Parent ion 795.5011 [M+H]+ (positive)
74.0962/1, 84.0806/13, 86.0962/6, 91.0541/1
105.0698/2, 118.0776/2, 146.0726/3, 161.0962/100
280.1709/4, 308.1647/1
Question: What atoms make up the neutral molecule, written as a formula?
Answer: C43H66N6O8
Question: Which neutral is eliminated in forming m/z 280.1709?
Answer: C24H45N5O7
Question: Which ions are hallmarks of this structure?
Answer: 86.0962 = leucine/isoleucine immonium
Question: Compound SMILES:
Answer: CCN(CC)CCCCC(NC(=O)C(CC(C)C)NC(=O)C(C)NC(=O)C(Cc1ccccc1)NC(=O)c1ccc(C(C)(C)C)cc1)C(=O)NC(CO)C(=O)OC
Question: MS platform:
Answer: Orbitrap ID-X
Question: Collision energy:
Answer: NCE 60%
